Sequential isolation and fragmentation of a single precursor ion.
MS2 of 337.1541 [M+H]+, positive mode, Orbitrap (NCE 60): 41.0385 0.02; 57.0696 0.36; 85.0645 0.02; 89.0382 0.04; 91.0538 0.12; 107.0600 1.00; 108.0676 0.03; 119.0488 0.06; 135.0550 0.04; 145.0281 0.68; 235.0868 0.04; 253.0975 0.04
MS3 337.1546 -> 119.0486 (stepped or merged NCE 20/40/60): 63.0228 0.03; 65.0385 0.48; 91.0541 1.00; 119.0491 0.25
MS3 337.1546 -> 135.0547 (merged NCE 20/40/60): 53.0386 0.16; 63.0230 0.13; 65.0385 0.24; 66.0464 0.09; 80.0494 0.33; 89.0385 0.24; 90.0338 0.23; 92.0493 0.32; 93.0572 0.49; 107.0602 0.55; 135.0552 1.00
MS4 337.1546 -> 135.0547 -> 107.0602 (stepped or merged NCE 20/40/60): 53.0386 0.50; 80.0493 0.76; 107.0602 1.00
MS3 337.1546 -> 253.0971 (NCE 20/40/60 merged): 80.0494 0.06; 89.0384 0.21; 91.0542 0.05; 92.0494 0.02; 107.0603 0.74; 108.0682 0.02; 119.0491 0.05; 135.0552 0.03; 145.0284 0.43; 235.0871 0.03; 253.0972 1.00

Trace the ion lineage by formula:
C20H21N2O3+ -(C12H14N2O2)-> C8H7O+
C20H21N2O3+ -(C13H14O2)-> C7H7N2O+ -(CO)-> C6H7N2+
C20H21N2O3+ -(C5H8O)-> C15H13N2O2+
- Formula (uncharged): C20H20N2O3
- Candidate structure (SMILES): c12ccccc1oc(C(=O)Nc1ccc(NC(=O)CC(C)C)cc1)c2
